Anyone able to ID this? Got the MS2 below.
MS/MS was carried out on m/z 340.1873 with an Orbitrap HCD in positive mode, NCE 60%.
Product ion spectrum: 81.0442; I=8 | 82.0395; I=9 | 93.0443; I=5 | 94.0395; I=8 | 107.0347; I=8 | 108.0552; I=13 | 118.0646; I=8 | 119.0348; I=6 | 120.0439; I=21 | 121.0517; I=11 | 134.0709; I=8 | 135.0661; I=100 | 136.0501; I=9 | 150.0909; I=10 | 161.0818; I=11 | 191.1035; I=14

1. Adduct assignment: [M+H]+
2. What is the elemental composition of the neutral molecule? C17H21N7O
3. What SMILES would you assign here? CCn1nnc2c(N3CCN(c4ccccc4OC)CC3)ncnc21
